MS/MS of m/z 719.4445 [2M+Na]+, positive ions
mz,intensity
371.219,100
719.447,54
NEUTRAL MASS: 348.2274
FORMULA: C17H28N6O2
RDBE: 7
INSTRUMENT: Bruker timsTOF Pro 2
COLLISION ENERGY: 20 eV
CCS: 278.3
